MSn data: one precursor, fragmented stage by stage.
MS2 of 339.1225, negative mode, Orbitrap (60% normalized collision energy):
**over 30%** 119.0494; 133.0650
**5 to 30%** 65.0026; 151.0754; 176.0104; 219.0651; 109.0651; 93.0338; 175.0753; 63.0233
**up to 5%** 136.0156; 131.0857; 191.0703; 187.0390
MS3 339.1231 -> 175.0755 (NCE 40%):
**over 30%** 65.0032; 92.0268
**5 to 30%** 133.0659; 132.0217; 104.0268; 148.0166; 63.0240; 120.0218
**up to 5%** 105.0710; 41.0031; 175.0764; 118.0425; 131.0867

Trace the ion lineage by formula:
C20H19O5- -(C9H8O3)-> C11H11O2-
Q: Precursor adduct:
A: [M-H]-
Q: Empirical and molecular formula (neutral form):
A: C20H20O5
Q: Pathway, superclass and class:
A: Shikimates and Phenylpropanoids; Flavonoids; Flavanones
Q: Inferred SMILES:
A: CC(C)=CCc1c(O)cc(O)c2c1OC(c1ccc(O)cc1)CC2=O
Q: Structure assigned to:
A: 8-Prenylnaringenin
Q: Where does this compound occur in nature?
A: Humulus lupulus, Sophora tomentosa, Sophora flavescens, Sophora alopecuroides and 16 more
